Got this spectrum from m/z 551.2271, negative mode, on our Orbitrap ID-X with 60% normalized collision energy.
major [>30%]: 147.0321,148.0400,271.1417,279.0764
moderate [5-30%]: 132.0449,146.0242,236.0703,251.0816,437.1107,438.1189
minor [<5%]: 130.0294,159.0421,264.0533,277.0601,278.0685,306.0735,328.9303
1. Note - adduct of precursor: [M-H]-
2. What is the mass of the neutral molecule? 552.2348
3. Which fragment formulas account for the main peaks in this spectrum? 279.0764 C16H11N2O3-; 271.1417 C14H18F3N2-; 148.0400 C8H6NO2-; 146.0242 C8H4NO2-; 132.0449 C8H6NO-
4. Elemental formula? C30H31F3N4O3
5. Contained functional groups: amide, lactam, tertiary amine, benzene ring, piperazine, trifluoromethyl
6. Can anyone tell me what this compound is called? DDR1-IN-1
7. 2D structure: CCN1CCN(Cc2ccc(C(=O)Nc3ccc(C)c(Oc4ccc5c(c4)CC(=O)N5)c3)cc2C(F)(F)F)CC1
